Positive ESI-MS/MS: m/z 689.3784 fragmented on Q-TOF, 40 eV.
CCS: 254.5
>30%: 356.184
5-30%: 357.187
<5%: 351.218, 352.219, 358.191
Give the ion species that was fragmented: [2M+Na]+
Identify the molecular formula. C19H27NO4
Annotate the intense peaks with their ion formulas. 356.184 C19H27NNaO4+
